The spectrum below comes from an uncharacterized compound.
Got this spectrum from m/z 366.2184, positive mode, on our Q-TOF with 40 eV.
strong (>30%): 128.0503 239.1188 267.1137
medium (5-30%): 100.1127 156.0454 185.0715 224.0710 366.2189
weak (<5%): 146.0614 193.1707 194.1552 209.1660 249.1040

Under [M+H]+, neutral M equals 366.2184 - 1.0073 = 365.2111 Da.
34 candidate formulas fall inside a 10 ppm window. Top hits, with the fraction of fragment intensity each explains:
C15H27N9S +0.3 ppm, 70%
C22H27N3O2 +2.2 ppm, 100%
C20H32NO3P -2.3 ppm, 84%
C18H23N9 +9.5 ppm, 99%
Looks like C22H27N3O2 is the answer: fragments fit, +2.2 ppm, RDBE 11.
Product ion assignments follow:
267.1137 C16H15N2O2+, loss of C6H13N
239.1188 C15H15N2O+, loss of C7H13NO
185.0715 C11H9N2O+, loss of C11H19NO
156.0454 C10H6NO+, loss of C12H22N2O
128.0503 C9H6N+, loss of C13H22N2O2
Substructures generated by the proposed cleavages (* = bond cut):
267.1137 *C(=O)C1CCN(C(=O)c2nccc3ccccc23)CC1
239.1188 *C1CCN(C(=O)c2nccc3ccccc23)CC1
156.0454 *C(=O)c1nccc2ccccc12
128.0503 *c1nccc2ccccc12
Record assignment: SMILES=O=C(c1nccc2ccccc12)N1CCC(C(=O)N2CCCCCC2)CC1; formula=C22H27N3O2
